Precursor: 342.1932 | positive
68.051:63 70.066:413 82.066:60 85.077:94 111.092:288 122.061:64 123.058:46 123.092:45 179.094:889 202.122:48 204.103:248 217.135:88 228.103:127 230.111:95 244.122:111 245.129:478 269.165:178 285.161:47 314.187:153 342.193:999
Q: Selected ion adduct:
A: [M+H]+
Q: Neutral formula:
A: C18H23N5O2
Q: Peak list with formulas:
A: 179.094 C8H11N4O+; 70.066 C4H8N+; 68.051 C4H6N+
Q: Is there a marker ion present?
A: 70.066 = pyrrolinium (proline/pyrrolidine immonium)
Q: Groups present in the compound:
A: amide, secondary amine, benzene ring, pyrrolidine
Q: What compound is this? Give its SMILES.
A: Cc1cc(C)c2c(c1)N(C(=O)c1nnn(C3CCNC3)c1C)CCO2
Q: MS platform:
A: Bruker timsTOF Pro 2
Q: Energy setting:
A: 20 eV
Q: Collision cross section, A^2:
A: 181.9
